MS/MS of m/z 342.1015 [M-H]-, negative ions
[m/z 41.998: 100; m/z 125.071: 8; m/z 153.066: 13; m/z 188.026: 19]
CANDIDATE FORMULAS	C18H18ClN3O2 (+0.1 ppm), C10H19ClF5N3O2 (+0.5 ppm), C17H18N3O3P (+0.6 ppm), C16H17N5O2S (-4.4 ppm), C11H15ClFN9O (+4.6 ppm); 31 CHNOPSFCl formulas within 5 ppm
FORMULA	C18H18ClN3O2
GROUPS	amide; benzene ring; pyridine; aryl chloride
SMILES	O=C(CNC(=O)c1cncc(-c2ccc(Cl)cc2)c1)NCC1CC1
NAME	2-{[5-(4-chlorophenyl)pyridin-3-yl]formamido}-N-(cyclopropylmethyl)acetamide
INSTRUMENT	Orbitrap ID-X
COLLISION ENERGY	NCE 60%
